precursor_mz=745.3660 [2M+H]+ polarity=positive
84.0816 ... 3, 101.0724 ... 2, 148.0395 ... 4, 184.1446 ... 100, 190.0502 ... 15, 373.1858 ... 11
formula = C19H24N4O4
fragments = 190.0502 C10H8NO3+; 184.1446 C9H18N3O+; 148.0395 C8H6NO2+; 84.0816 C5H10N+
groups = amide; lactam; urea; benzene ring; piperidine
smiles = O=C1Nc2ccccc2OC1CC(=O)N1CCC(N2CCCNC2=O)CC1
instrument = Bruker timsTOF Pro 2
collision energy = 60 eV
ccs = 244.0
